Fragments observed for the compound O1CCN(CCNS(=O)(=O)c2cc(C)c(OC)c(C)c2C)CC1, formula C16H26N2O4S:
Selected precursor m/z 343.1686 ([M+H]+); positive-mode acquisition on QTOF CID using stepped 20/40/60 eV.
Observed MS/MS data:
-----
#1 70.066 | 43 = C4H8N+
#2 77.039 | 54 = C6H5+
#3 79.055 | 52 = C6H7+
#4 91.055 | 170
#5 93.070 | 45
#6 100.077 | 213 = C5H10NO+
#7 103.055 | 35 = C8H7+
#8 105.071 | 114 = C8H9+
#9 114.092 | 291 = C6H12NO+
#10 116.063 | 37 = C9H8+
#11 117.070 | 28 = C9H9+
#12 119.086 | 117 = C9H11+
#13 121.102 | 102 = C9H13+
#14 131.087 | 36 = C10H11+
#15 134.073 | 37 = C9H10O+
#16 149.097 | 141 = C10H13O+
#17 165.092 | 36
#18 193.065 | 89
#19 256.101 | 33 = C12H18NO3S+
#20 343.169 | 999 = C16H27N2O4S+
-----
CCS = 181.7
